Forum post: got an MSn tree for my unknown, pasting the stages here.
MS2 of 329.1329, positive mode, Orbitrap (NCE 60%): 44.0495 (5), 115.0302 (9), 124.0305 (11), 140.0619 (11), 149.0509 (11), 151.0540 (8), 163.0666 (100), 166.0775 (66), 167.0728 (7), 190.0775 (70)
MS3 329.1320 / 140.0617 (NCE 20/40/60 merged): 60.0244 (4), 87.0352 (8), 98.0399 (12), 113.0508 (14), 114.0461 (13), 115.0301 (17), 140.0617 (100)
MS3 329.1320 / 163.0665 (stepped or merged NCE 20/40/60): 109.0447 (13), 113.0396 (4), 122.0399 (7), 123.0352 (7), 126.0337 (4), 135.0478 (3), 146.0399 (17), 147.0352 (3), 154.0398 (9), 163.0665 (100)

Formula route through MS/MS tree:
C16H15F2N6+, minus C10H8FN3 gives C6H7FN3+
Question: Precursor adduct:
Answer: [M+H]+
Question: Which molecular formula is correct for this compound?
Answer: C16H14F2N6
Question: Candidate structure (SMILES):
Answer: Fc1cnc(N2CCN(c3ncnc4ccc(F)cc34)CC2)nc1
